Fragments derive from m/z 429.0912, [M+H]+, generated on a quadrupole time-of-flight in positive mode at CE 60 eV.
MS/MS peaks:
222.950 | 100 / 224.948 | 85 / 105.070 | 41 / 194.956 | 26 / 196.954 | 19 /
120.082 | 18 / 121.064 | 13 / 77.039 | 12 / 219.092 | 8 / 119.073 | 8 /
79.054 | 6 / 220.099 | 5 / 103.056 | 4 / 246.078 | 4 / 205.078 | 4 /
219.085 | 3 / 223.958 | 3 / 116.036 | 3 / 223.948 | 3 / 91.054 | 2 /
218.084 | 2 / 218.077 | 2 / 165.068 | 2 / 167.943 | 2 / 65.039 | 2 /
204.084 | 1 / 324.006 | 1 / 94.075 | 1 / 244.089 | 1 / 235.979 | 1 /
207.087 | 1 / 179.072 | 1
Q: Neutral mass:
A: 428.0848
Q: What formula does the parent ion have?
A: C20H22BrN4O2+
Q: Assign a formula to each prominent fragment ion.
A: 222.950 C8H4BrN2O+; 194.956 C7H4BrN2+; 105.070 C8H9+
Q: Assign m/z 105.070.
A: C8H9+
Q: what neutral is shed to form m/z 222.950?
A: C12H18N2O
Q: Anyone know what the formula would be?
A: C20H21BrN4O2
Q: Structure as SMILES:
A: O=C(NCc1cccc(CN2CCOCC2)c1)c1cc(Br)cc2[nH]cnc12
